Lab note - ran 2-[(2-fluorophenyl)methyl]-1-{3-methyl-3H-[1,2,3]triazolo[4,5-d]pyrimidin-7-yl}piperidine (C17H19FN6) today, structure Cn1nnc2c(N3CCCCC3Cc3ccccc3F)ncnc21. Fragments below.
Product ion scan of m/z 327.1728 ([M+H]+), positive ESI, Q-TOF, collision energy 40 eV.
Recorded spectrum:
109.0466 (100), 135.0666 (97), 163.0816 (90), 149.0826 (53), 327.1743 (39), 134.0720 (30), 189.1144 (28), 175.0984 (23), 147.0678 (23), 268.1258 (22), 151.0738 (22), 133.0644 (18), 120.0578 (18), 122.0694 (17), 81.0466 (16), 226.0788 (16), 190.1193 (14)
CCS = 170.2
